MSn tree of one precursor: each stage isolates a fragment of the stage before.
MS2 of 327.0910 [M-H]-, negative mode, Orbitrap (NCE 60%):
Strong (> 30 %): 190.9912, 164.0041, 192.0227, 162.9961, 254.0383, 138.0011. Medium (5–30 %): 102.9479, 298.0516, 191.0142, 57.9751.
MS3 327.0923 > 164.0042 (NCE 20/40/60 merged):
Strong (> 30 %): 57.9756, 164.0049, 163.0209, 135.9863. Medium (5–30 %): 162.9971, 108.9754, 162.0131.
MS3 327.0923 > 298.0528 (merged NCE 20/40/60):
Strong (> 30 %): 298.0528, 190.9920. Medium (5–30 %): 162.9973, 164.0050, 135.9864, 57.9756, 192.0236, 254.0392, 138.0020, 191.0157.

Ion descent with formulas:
C16H15N4O2S- -(C9H11N2O)-> C7H4N2OS-
C16H15N4O2S- -(C2H5)-> C14H10N4O2S-
Q: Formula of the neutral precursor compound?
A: C16H16N4O2S
Q: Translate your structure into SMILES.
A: CCOc1ccc2nc(NC(=O)c3ncnc(C)c3C)sc2c1
Q: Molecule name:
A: N-(6-Ethoxy-1,3-benzothiazol-2-yl)-5,6-dimethylpyrimidine-4-carboxamide
